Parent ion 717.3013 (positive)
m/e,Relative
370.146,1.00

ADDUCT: [2M+Na]+
NEUTRAL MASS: 347.1555
FORMULA: C19H25NO3S
RDBE: 8
INSTRUMENT: Bruker timsTOF Pro 2
COLLISION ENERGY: stepped 20/40/60 eV
CCS: 250.2
